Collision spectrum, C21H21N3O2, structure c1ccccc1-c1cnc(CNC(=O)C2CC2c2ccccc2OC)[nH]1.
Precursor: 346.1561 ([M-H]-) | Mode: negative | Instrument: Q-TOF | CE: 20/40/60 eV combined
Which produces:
strong (>30%): 190.087 [C11H12NO2-] 346.155 [C21H20N3O2-]
medium (5-30%): 130.064 [C9H8N-] 143.061 [C9H7N2-]
weak (<5%): 117.033 [C8H5O-]
CCS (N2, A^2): 200.2
